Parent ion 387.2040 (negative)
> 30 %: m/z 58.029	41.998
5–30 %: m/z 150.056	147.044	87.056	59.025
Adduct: [M-H]-
Formula: C20H28N4O4
Smiles: COc1cc(C)ccc1C(=O)N1CCC2(NC(=O)CCNC(N)=O)CCCC12
Instrument: Orbitrap ID-X
Collision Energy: 60% (normalized)
